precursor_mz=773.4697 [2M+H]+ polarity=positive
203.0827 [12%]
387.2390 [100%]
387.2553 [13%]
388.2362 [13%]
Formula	C21H30N4O3
Fragments	387.2390 C21H31N4O3+, 203.0827 C11H11N2O2+
Smiles	CN1CCC(=O)Nc2cc(C(=O)N3CCN(CC4CCOCC4)CC3)ccc21
Instrument	Bruker timsTOF Pro 2
Collision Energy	20 eV
Ccs	289.4
